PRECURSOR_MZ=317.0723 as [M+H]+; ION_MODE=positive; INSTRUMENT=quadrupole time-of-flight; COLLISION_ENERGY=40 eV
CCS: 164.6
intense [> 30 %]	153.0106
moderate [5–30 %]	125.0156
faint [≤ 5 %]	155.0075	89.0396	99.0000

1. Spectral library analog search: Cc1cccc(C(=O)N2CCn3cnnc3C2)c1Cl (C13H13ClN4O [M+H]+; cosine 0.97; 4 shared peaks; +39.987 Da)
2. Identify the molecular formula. C13H17ClN2O3S
3. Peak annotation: 153.0106 C8H6ClO+; 125.0156 C7H6Cl+
4. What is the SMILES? Cc1ccc(C(=O)N2CCCC(S(N)(=O)=O)C2)c(Cl)c1
5. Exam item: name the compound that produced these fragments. 1-(2-chloro-4-methylbenzoyl)piperidine-3-sulfonamide
